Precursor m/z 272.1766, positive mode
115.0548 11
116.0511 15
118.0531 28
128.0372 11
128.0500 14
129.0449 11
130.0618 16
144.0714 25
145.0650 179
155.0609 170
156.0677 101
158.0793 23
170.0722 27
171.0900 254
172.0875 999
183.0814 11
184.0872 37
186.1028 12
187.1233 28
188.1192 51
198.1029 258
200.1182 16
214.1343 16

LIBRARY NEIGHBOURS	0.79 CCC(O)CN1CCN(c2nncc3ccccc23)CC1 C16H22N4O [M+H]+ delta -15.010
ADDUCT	[M+H]+
FORMULA	C16H21N3O
RDBE	8
GROUPS	alcohol; benzene ring; pyrimidine
NAME	(3-{[6-(propan-2-yl)quinazolin-4-yl]amino}cyclobutyl)methanol
SMILES	C1C(CO)CC1Nc1ncnc2ccc(C(C)C)cc12
INSTRUMENT	Bruker timsTOF Pro 2
COLLISION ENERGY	60 eV
CCS	168.1
